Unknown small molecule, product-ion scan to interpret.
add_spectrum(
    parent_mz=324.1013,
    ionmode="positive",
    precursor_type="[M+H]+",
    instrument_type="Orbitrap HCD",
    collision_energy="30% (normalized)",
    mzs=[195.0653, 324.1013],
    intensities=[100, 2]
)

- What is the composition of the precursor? C14H18N3O4S+
- what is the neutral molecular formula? C14H17N3O4S
- Tentative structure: CCc1nnc(NC(=O)c2cc(OC)c(OC)cc2OC)s1
